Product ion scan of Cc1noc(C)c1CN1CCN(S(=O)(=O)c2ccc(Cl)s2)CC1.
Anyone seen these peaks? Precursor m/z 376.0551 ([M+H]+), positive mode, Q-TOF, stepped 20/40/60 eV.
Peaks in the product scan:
**strong (over 30%)** 110.060 68.050
**medium (5 to 30%)** 267.001 376.055
Collision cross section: 182.6
